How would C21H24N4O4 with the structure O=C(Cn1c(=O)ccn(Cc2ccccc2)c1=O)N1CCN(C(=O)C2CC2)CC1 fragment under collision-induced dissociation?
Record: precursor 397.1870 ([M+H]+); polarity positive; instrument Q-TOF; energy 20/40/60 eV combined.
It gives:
high [30-100%]: m/z 91.055, 215.082, 243.077
mid [5-30%]: m/z 120.081, 397.188
low [0-5%]: m/z 96.008
